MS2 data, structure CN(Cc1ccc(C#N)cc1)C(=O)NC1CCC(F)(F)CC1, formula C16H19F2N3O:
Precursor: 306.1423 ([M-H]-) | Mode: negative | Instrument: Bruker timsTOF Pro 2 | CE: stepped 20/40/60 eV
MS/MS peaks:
strong (>30%): 102.0351 286.1362 306.1428
medium (5-30%): 140.0513 145.0768
weak (<5%): 130.0527
Ion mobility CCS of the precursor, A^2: 174.5
